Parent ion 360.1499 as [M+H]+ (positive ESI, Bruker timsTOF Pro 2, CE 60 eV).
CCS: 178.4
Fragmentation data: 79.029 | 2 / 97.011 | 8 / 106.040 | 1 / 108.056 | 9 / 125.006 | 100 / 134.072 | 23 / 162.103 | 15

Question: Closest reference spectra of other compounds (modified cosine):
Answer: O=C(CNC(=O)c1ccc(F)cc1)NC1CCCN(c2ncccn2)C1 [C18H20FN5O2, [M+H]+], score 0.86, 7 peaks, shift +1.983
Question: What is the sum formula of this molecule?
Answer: C17H21N5O2S
Question: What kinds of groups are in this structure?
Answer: amide, piperidine, thiophene, pyrimidine
Question: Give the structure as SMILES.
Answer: C(=O)(CNC(=O)c1ccc(C)s1)NC1CCCN(c2ncccn2)C1
Question: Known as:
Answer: 2-[(5-methylthiophen-2-yl)formamido]-N-[1-(pyrimidin-2-yl)piperidin-3-yl]acetamide
